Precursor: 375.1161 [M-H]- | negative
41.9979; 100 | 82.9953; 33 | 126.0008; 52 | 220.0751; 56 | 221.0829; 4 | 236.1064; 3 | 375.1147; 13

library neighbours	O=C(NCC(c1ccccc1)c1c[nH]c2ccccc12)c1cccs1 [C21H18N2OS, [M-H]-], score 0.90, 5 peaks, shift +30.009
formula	C22H20N2O2S
diagnostic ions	41.9979 = cyanate
smiles	COc1ccc(C(CNC(=O)c2cccs2)c2c[nH]c3ccccc23)cc1
instrument	Orbitrap ID-X
collision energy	NCE 30
